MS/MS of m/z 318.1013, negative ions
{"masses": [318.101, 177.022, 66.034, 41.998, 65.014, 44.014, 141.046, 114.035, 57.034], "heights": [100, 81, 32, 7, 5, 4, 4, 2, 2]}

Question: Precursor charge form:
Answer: [M-H]-
Question: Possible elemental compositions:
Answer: C16H18ClN3O2 (-0.6 ppm), C7H20ClFN7O2P (-0.9 ppm), C13H22Cl2F3N (+1.4 ppm), C12H16F3N5S (+2.3 ppm), C9H15ClFN9O (+4.3 ppm); 23 CHNOPSFCl formulas within 5 ppm
Question: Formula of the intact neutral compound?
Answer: C16H18ClN3O2
Question: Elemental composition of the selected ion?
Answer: C16H17ClN3O2-
Question: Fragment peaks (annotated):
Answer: 177.022 C9H6ClN2-; 141.046 C9H5N2-; 66.034 C4H4N-; 65.014 C3HN2-; 44.014 CH2NO-; 41.998 CNO-
Question: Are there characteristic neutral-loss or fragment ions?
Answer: 41.998 = cyanate
Question: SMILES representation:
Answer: C(=O)(c1cc(-c2ccccc2Cl)n[nH]1)N1CCOCC(C)C1
Question: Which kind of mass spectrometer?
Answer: Orbitrap ID-X, MSn scans merged into one pseudo-MS2
Question: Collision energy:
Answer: merged NCE 20/40/45/60
